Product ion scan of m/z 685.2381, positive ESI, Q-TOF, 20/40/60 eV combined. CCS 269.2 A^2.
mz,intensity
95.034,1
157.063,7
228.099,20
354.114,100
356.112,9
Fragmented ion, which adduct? [2M+Na]+
What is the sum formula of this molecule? C18H21NO3S
Looking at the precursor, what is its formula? C36H42N2NaO6S2+
Key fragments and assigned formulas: 354.114 C18H21NNaO3S+; 228.099 C12H15NNaO2+; 157.063 C9H10NaO+
Molecular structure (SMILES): CCc1ccc(OCC(=O)NCCS(=O)c2ccccc2)cc1
